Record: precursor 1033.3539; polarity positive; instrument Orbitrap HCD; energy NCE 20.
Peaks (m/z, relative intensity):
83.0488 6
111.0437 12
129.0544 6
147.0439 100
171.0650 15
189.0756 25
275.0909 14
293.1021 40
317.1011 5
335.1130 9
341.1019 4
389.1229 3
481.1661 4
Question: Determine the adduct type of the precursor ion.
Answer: [M+H]+
Question: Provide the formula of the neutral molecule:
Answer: C49H60O24
Question: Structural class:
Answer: Flavonoid glycosides
Question: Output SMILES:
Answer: Oc1ccc(CCC(=O)c2c(OC3OC(C)C(OC4OC(C)C(O)C(O)C4OC(C)=O)C(O)C3OC(=O)C=Cc3ccc(O)cc3)cc(O)c(C3OCC(O)C(O)C3OC3OC(C)C(O)C(O)C3O)c2O)cc1
